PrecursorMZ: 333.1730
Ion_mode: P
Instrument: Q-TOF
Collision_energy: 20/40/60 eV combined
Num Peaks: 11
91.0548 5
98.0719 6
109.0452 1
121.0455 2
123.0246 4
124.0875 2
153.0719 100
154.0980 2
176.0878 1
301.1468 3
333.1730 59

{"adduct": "[M+H]+", "formula": "C17H21FN4O2", "precursor_ion": "C17H22FN4O2+", "fragments": "153.0719 C9H10FO+, 98.0719 C4H8N3+", "rdbe": "9", "smiles": "C1C(n2nc(C)nc2C)CN1C(=O)C(C)(OC)c1ccccc1F"}
